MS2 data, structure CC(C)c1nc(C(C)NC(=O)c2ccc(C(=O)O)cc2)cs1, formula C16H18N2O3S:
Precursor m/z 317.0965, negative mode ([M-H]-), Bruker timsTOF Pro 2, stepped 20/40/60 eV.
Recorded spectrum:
119.0509 0.062
120.0454 0.297 = C7H6NO-
137.0067 0.179
146.0612 0.048 = C9H8NO-
152.0552 0.026 = C8H10NS-
187.0870 0.250
199.0877 0.031
239.1190 0.558
258.0844 0.068 = C14H14N2OS-
273.1061 0.132 = C15H17N2OS-
317.0969 1.000 = C16H17N2O3S-
Collision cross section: 194.3
